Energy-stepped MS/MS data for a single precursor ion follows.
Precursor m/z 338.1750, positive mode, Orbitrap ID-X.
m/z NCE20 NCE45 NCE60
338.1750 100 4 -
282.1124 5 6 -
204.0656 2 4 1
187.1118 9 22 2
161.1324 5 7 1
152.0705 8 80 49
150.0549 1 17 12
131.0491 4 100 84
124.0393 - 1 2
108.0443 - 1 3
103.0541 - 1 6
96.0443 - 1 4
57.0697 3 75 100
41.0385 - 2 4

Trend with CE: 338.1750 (C21H24NO3+) dominant early, 57.0697 (C4H9+) dominant late.
The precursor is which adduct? [M+H]+. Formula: C21H23NO3. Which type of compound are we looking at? Cinnamic acid amides. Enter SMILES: CC(C)(C)c1ccc(C=CC(=O)Nc2ccc3c(c2)OCCO3)cc1.
